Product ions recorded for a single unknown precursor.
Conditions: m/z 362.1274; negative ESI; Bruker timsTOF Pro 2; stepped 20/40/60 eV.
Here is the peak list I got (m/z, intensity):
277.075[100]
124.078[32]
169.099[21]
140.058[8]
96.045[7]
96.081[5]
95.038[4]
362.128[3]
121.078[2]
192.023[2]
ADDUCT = [M-H]-
NEUTRAL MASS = 363.1350
PRECURSOR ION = C18H21ClN3O3-
FRAGMENTS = 277.075 C14H14ClN2O2-; 169.099 C8H13N2O2-; 124.078 C7H10NO-; 96.045 C5H6NO-
FORMULA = C18H22ClN3O3
RDBE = 9
GROUPS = amide, benzene ring, aryl chloride
SMILES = CCN(CC(=O)NC(C)C)C(=O)c1c(-c2ccccc2Cl)noc1C
